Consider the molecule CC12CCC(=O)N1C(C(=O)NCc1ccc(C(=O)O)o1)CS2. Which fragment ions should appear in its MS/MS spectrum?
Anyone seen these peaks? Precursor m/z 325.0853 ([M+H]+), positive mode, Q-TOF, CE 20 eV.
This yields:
98.0606:156 125.0239:369 128.0530:25 156.0482:999 184.0434:343 279.0810:32 307.0746:92 325.0864:114
